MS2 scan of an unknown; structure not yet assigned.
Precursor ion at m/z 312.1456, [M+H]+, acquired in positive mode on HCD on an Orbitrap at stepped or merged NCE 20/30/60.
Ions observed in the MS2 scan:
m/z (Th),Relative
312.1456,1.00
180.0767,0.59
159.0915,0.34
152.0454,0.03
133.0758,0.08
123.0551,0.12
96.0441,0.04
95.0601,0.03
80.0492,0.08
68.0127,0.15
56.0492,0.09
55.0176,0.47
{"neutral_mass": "311.1382", "precursor_ion": "C16H18N5O2+", "fragments": "180.0767 C8H10N3O2+, 159.0915 C10H11N2+, 56.0492 C3H6N+", "formula": "C16H17N5O2", "groups": "aniline nitrogen, benzene ring, imidazole, pyrimidine", "smiles": "Cc1nc2ccccc2n1C1CN(c2cc(=O)n(C)c(=O)[nH]2)C1"}
